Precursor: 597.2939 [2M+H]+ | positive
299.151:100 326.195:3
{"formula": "C16H18N4O2", "fragments": "299.151 C16H19N4O2+", "rdbe": "10", "instrument": "Bruker timsTOF Pro 2", "collision_energy": "20 eV", "ccs": "234.4"}
